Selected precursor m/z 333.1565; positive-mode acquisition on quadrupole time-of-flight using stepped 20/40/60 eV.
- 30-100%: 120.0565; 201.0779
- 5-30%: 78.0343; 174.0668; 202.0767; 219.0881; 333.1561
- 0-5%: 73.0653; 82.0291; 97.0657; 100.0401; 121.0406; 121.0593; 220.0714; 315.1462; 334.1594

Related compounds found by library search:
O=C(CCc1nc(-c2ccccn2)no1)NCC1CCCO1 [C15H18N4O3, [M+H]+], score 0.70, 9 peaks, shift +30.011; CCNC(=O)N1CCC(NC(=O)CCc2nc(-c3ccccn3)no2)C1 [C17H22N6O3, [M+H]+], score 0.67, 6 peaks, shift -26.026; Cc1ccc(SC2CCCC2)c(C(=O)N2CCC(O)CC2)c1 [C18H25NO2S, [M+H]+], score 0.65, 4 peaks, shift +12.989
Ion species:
[M+H]+
Deduce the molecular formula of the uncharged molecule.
C16H20N4O4
Give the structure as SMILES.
c1(-c2noc(CCC(=O)NC(C)(CC)CC(=O)O)n2)ccccn1
